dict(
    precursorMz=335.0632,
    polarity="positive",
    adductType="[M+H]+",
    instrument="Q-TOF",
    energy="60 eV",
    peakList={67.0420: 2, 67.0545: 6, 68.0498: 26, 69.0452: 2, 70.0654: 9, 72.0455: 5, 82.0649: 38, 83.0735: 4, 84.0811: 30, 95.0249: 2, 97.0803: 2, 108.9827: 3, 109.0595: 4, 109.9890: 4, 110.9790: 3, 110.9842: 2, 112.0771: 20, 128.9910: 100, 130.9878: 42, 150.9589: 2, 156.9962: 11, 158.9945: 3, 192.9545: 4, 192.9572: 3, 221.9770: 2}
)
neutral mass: 334.0554
precursor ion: C13H17ClFN2O3S+
fragments: 84.0811 C5H10N+, 82.0649 C5H8N+, 70.0654 C4H8N+, 68.0498 C4H6N+, 67.0545 C5H7+
formula: C13H16ClFN2O3S
smiles: CC(=O)N1CCC(CNS(=O)(=O)c2cc(F)cc(Cl)c2)C1
